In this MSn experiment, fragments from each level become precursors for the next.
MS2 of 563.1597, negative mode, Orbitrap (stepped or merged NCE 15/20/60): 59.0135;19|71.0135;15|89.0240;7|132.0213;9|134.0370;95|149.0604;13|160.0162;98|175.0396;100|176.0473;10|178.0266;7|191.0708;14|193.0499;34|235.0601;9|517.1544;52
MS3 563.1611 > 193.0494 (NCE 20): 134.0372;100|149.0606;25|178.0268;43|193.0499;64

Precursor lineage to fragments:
C23H31O16- -(C13H22O12)-> C10H9O4-
Which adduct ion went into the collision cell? [M+HCOO]-
What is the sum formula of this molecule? C22H30O14
Enter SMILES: COc1cc(C=CC(=O)OCC2OC(OC3(CO)OC(CO)C(O)C3O)C(O)C(O)C2O)ccc1O
Common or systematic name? Arillatose B
Organisms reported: Beta vulgaris
